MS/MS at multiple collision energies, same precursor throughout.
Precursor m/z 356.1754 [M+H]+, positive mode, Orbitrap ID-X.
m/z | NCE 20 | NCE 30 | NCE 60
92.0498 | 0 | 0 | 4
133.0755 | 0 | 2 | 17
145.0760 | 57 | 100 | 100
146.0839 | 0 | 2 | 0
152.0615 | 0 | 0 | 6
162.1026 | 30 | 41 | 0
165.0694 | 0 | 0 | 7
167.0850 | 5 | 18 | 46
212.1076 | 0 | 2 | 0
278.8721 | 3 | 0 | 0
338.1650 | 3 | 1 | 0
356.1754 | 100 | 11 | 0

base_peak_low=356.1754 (C23H22N3O+); base_peak_high=145.0760 (C9H9N2+)
FRAGMENTS: 167.0850 C13H11+; 162.1026 C9H12N3+; 145.0760 C9H9N2+; 133.0755 C8H9N2+
FORMULA: C23H21N3O
SMILES: O=C(NCCc1nc2ccccc2[nH]1)C(c1ccccc1)c1ccccc1
